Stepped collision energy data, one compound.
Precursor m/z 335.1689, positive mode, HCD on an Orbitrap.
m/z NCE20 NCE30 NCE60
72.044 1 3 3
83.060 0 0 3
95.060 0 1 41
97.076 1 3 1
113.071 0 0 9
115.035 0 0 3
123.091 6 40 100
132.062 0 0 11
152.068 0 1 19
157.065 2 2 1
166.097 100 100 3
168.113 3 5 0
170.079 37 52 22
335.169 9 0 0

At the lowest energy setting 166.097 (C8H12N3O+) is the base peak; at the highest, 123.091 (C7H11N2+) is.
1. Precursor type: [M+H]+
2. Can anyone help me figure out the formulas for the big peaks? 170.079 C6H11F3NO+, 166.097 C8H12N3O+, 152.068 C6H9F3N+, 132.062 C6H8F2N+, 123.091 C7H11N2+, 95.060 C5H7N2+
3. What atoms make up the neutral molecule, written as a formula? C14H21F3N4O2
4. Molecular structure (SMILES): Cc1cc(CC(C)NC(=O)N2CCC(O)(C(F)(F)F)CC2)n[nH]1
